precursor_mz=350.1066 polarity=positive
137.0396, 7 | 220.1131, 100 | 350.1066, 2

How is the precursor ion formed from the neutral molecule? [M+H]+
Which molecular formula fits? C17H17ClFN3O2
Note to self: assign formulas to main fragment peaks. 220.1131 C13H15FNO+, 137.0396 C8H6FO+
Inferred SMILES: Cc1ccc(C(=O)N2CCCC(Oc3ncc(Cl)cn3)C2)cc1F
Which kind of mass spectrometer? Orbitrap ID-X
Energy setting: 15% (normalized)
